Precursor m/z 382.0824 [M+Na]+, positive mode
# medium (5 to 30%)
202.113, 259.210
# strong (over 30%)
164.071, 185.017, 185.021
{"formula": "C19H18ClNO4", "smiles": "O=C1C2C3C=CC(CC3)C2C(=O)N1Cc1cc2c(cc1Cl)OCCO2", "instrument": "Bruker timsTOF Pro 2", "collision_energy": "40 eV", "ccs": "188.1"}
